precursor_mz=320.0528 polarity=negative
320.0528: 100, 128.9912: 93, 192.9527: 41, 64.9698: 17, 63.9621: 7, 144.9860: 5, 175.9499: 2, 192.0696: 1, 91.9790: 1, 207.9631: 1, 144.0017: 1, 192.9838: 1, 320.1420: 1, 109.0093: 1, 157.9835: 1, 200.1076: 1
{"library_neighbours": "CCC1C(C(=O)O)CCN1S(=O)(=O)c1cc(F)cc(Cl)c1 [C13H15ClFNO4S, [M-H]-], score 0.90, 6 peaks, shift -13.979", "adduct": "[M-H]-", "candidate_formulas": "C19H9F2NO2 (-0.2 ppm), C13H17ClFNO3S (-0.3 ppm), C9H18F2NO5PS (-3.3 ppm); 38 CHNOPSFCl formulas within 5 ppm", "formula": "C13H17ClFNO3S", "smiles": "CC1(CNS(=O)(=O)c2ccc(F)c(Cl)c2)CCOCC1", "name": "3-CHLORO-4-FLUORO-N-[(4-METHYLOXAN-4-YL)METHYL]BENZENE-1-SULFONAMIDE", "instrument": "Orbitrap ID-X, MSn scans merged into one pseudo-MS2", "collision_energy": "stepped or merged NCE 20/40/60"}
